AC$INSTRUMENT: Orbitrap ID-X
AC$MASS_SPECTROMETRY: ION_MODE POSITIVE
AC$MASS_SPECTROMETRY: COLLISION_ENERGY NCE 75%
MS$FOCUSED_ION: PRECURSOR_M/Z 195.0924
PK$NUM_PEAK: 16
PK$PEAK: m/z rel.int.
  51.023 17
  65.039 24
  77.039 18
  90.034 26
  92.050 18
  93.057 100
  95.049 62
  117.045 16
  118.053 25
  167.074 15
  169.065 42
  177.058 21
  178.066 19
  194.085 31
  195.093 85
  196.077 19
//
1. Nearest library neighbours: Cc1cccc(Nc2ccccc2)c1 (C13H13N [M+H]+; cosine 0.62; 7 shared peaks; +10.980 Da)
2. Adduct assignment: [M+H]+
3. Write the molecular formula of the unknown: C13H10N2
4. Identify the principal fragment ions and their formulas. 194.085 C13H10N2+; 178.066 C13H8N+; 177.058 C13H7N+; 77.039 C6H5+
5. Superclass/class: Quinolines and derivatives / Benzoquinolines
6. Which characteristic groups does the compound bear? benzene ring; pyridine
7. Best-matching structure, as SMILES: Nc1c2ccccc2nc2ccccc12
8. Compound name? aminacrine
